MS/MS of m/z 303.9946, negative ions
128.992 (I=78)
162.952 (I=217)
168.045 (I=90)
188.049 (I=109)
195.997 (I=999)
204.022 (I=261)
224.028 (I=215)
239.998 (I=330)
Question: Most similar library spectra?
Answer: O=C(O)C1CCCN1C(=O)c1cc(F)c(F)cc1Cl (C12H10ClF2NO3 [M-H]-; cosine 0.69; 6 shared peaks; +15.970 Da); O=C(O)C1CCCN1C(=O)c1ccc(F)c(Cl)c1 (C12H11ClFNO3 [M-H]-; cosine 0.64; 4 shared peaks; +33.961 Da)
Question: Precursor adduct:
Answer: [M-H]-
Question: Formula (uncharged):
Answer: C12H10Cl2FNO3
Question: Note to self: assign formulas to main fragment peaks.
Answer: 239.998 C11H8Cl2NO-, 224.028 C11H8ClFNO-, 204.022 C11H7ClNO-, 195.997 C9H4ClFNO-, 162.952 C6H2Cl2F-
Question: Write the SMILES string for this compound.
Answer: O=C(O)C1CCCN1C(=O)c1cc(F)c(Cl)cc1Cl
Question: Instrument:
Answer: Bruker timsTOF Pro 2
Question: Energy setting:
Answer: 40 eV
Question: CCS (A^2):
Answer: 162.2
